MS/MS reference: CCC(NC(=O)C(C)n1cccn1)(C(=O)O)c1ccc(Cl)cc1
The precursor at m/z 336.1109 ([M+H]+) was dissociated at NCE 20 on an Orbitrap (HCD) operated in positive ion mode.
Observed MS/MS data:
mz,intensity
57.033,10
95.060,38
125.015,2
140.082,74
141.010,18
168.058,9
169.041,13
194.073,8
197.036,7
290.105,100
336.111,4
